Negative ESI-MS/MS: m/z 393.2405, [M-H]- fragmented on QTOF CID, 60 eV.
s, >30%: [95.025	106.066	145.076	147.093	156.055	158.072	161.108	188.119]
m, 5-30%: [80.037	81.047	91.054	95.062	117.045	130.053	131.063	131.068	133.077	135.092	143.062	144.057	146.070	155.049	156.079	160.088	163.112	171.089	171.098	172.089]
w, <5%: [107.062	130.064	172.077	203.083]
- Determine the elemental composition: C22H30N6O
- Structural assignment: Cn1cc(NC(=O)N2C3C=C(c4ccnn4C)CC2CC3)c(C2CCCCC2)n1
